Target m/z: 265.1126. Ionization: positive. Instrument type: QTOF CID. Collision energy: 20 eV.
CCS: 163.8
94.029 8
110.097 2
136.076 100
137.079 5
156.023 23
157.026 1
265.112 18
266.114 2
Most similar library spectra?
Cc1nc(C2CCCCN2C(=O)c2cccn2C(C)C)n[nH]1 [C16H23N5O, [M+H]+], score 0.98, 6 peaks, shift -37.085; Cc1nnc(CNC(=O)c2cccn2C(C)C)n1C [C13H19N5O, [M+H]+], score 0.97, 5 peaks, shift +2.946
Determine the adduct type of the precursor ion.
[M+H]+
Formulas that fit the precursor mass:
C13H22Cl2O (+2.1 ppm), C12H16N4OS (+3.2 ppm), C11H21ClN2OS (-3.7 ppm), C6H16ClF3N6 (-9.0 ppm); 21 CHNOPSFCl formulas within 10 ppm
Proposed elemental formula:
C12H16N4OS
Assign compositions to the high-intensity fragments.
156.023 C5H6N3OS+; 136.076 C8H10NO+; 94.029 C5H4NO+
Structure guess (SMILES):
c1ccn(C(C)C)c1C(=O)Nc1nnc(CC)s1
